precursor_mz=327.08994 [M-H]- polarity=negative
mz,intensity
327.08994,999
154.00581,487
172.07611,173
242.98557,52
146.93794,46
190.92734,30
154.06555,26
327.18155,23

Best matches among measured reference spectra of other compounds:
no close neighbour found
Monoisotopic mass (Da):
328.0979
Empirical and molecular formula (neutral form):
C18H17ClN2O2
What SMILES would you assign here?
O=C(NC(CO)Cc1c[nH]c2ccccc12)c1ccc(Cl)cc1
MS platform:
Orbitrap ID-X
Collision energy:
NCE 20
